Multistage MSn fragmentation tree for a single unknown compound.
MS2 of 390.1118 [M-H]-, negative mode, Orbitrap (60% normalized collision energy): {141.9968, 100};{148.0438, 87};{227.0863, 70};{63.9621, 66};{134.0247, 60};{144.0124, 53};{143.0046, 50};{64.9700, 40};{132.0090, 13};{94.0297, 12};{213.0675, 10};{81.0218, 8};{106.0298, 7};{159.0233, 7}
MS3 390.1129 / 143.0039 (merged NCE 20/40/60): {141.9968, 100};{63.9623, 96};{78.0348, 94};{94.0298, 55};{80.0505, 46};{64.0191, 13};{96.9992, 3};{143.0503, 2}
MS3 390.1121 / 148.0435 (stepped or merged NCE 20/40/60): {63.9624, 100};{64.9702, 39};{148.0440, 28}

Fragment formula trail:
C18H20N3O5S-, minus C13H15N2O3 gives C5H5NO2S-
C18H20N3O5S-, minus C13H10N2O3 gives C5H10NO2S-
Question: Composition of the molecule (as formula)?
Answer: C18H21N3O5S
Question: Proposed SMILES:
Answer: Cn1cc(S(=O)(=O)N2CCCCC2)cc1C(=O)Nc1ccc2c(c1)OCO2
